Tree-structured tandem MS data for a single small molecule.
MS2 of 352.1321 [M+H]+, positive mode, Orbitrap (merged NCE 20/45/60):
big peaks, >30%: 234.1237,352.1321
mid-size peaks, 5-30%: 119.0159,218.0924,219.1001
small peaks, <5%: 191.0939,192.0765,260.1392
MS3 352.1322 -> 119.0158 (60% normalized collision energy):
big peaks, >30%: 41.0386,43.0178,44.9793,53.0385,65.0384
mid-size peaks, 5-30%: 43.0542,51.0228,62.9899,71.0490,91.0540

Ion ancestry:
C16H22N3O4S+ -(C12H15N3O2)-> C4H7O2S+
formula	C16H21N3O4S
smiles	COC(=O)c1cc(C(C)C)nc2c1c(C)nn2C1CCS(=O)(=O)C1
